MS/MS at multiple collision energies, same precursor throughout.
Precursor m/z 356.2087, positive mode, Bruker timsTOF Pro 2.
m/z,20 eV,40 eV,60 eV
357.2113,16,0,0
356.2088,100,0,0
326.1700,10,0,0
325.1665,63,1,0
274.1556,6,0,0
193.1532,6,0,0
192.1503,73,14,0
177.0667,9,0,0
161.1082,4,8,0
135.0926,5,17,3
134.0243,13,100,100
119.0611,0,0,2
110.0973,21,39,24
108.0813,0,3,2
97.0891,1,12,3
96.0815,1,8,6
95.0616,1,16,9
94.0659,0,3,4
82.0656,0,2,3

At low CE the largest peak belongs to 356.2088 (C19H26N5O2+); by high CE, 134.0243 (C7H4NO2+) is largest.
- What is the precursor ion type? [M+H]+
- What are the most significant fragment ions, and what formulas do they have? 325.1665 C18H21N4O2+, 192.1503 C11H18N3+, 135.0926 C8H11N2+, 134.0243 C7H4NO2+, 110.0973 C7H12N+, 97.0891 C6H11N+, 95.0616 C5H7N2+
- What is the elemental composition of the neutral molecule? C19H25N5O2
- Best-matching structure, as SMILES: Cc1oc(C#N)cc1C(=O)N(C)CC1CCCN(C)C1c1ccnn1C
